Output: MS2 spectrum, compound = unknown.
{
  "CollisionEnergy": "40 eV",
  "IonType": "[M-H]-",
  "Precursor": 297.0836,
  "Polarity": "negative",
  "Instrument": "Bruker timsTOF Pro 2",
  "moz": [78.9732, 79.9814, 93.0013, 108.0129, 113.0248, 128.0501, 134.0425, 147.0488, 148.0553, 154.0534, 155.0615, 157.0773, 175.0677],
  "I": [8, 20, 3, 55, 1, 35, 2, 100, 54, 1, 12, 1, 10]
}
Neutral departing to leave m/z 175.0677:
C2H6N2O2S
MolecularFormula:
C12H15FN4O2S
Predicted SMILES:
CCS(=O)(=O)NCc1cn(-c2c(C)cccc2F)nn1
